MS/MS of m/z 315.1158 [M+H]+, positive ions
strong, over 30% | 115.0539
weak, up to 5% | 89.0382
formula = C17H18N2O2S
fragments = 115.0539 C9H7+
smiles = NS(=O)(=O)c1ccc(CCNCC#Cc2ccccc2)cc1
name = 4-{2-[(3-phenyl-2-propynyl)amino]ethyl}benzenesulfonamide
instrument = Orbitrap ID-X
collision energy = NCE 60%
